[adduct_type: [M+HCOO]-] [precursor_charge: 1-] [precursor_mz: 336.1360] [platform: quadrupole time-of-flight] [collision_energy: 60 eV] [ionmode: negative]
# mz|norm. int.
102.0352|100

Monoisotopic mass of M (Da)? 291.1372. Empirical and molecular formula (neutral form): C18H17N3O. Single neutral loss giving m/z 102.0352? C12H14N2O3. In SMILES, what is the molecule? N#Cc1ccc(CNC(=O)NC2Cc3ccccc3C2)cc1.
